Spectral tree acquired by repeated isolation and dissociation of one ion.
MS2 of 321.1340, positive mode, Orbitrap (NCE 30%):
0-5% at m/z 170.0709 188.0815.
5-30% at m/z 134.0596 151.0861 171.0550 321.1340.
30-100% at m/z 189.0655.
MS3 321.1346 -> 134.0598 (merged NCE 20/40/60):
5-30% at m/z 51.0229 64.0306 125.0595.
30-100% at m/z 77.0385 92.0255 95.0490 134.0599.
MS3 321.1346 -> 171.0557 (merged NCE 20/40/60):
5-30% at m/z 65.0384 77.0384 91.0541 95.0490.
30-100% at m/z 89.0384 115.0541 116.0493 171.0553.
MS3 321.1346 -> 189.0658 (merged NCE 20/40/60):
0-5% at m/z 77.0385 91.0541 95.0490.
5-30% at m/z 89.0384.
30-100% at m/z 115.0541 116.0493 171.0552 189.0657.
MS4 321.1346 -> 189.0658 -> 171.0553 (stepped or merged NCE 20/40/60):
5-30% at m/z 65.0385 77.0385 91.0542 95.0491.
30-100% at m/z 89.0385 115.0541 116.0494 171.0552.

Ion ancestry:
C18H17N4O2+ -(C10H9N3O)-> C8H8NO+
C18H17N4O2+ -(C8H10N2O)-> C10H7N2O+
Ionized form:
[M+H]+
Elemental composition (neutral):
C18H16N4O2
Top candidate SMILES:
COc1ccc(C=NNC(=O)c2cc(-c3ccccc3)n[nH]2)cc1
